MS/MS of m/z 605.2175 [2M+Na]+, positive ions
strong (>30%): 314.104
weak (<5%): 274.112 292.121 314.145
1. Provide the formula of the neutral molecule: C12H21NO5S
2. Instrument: Bruker timsTOF Pro 2
3. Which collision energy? 40 eV
4. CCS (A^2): 227.4
